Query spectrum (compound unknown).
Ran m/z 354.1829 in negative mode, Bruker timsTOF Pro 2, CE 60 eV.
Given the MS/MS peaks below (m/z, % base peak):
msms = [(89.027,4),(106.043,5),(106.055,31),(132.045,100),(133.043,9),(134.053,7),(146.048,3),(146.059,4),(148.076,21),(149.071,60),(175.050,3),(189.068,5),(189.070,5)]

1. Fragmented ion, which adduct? [M-H]-
2. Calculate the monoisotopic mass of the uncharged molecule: 355.1896
3. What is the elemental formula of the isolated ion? C20H24N3O3-
4. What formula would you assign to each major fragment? 189.068 C10H9N2O2-, 149.071 C8H9N2O-, 148.076 C9H10NO-, 146.048 C8H6N2O-, 132.045 C8H6NO-, 106.055 C6H6N2-, 89.027 C6H3N-
5. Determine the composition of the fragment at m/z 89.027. C6H3N-
6. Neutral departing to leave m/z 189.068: C10H15NO
7. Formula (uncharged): C20H25N3O3
8. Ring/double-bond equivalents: 10
9. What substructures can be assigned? amide, methoxy, tertiary amine, benzene ring
10. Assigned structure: COc1ccc(CN(C)CC(=O)Nc2ccc(NC(C)=O)cc2)cc1C
